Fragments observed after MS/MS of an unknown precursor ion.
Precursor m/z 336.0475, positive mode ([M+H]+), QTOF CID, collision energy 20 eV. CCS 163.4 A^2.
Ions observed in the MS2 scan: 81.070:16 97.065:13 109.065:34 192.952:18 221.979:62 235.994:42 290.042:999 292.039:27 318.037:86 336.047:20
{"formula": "C13H15ClFNO4S", "smiles": "CC1CCC(C(=O)O)CN1S(=O)(=O)c1cccc(Cl)c1F", "name": "1-(3-chloro-2-fluorobenzenesulfonyl)-6-methylpiperidine-3-carboxylic acid"}
